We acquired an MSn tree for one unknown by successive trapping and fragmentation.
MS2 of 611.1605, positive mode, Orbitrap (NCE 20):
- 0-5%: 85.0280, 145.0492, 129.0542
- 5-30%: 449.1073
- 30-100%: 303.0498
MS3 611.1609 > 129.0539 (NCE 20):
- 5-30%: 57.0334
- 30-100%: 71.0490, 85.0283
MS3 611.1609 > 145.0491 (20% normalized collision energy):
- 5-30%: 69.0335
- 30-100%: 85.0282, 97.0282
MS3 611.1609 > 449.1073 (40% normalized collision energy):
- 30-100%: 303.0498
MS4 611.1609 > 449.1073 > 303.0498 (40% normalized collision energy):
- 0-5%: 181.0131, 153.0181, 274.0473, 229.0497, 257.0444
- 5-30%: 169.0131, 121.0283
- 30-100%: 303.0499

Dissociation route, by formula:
C27H31O16+ -(C21H22O13)-> C6H9O3+
C27H31O16+ -(C21H22O12)-> C6H9O4+
C27H31O16+ -(C6H10O5)-> C21H21O11+ -(C6H10O4)-> C15H11O7+
{"adduct": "[M+H]+", "formula": "C27H30O16", "np_class": "Shikimates and Phenylpropanoids / Flavonoids", "smiles": "CC1OC(Oc2cc(O)c3c(=O)c(OC4OC(CO)C(O)C(O)C4O)c(-c4ccc(O)cc4)oc3c2O)C(O)C(O)C1O", "name": "Sinocrassoside C1"}
